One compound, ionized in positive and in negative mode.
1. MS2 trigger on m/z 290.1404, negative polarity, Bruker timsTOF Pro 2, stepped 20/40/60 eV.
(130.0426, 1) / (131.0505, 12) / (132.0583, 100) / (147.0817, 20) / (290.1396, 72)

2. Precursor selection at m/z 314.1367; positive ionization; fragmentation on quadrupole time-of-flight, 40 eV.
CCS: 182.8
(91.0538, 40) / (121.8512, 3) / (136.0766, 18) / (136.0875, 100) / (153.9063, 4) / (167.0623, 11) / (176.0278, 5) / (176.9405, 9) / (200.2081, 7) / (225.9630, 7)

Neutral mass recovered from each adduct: 291.1477 from 290.1404 as [M-H]-, 291.1475 from 314.1367 as [M+Na]+.
Question: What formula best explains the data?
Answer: C16H21NO4
Question: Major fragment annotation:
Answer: from the [M+Na]+ precursor, 136.0875 C9H12O+, 136.0766 C8H10NO+, 91.0538 C7H7+
Question: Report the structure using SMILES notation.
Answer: CCCCN1C(=O)CC(C(=O)O)C1c1ccc(OC)cc1
